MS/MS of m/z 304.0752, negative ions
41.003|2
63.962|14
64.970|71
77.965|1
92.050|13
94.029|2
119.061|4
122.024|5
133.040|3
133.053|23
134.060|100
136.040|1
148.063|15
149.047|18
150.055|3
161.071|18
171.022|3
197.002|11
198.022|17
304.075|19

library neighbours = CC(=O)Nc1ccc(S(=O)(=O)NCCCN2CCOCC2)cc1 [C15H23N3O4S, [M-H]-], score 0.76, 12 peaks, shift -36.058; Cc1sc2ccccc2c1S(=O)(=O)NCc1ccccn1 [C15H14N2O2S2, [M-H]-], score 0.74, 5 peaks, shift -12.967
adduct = [M-H]-
formula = C14H15N3O3S
smiles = CC(=O)Nc1ccc(S(=O)(=O)NCc2cccnc2)cc1
instrument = Orbitrap ID-X
collision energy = 45% (normalized)
